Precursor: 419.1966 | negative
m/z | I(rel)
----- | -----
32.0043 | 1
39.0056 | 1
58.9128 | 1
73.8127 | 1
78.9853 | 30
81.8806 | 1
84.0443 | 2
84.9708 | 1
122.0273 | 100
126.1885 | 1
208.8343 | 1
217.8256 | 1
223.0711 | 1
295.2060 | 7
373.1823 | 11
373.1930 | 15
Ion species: [M+HCOO]-
Neutral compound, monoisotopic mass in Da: 374.1988
Formula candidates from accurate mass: C16H30N4O4S (-1.0 ppm), C11H25F3N8O3 (-4.7 ppm), C12H26N10O2S (+6.2 ppm), C19H32ClFN2S (+6.7 ppm); 59 CHNOPSFCl formulas within 10 ppm
Empirical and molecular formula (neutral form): C16H30N4O4S
Double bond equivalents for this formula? 4
Canonical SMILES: C(C)N(C1CCN(C(=O)NC(C)CN2CCCC2=O)CC1)S(C)(=O)=O
Molecule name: 4-(N-ethylmethanesulfonamido)-N-[1-(2-oxopyrrolidin-1-yl)propan-2-yl]piperidine-1-carboxamide
Which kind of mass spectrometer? Bruker timsTOF Pro 2
Collision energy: 40 eV
Collision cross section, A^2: 197.1
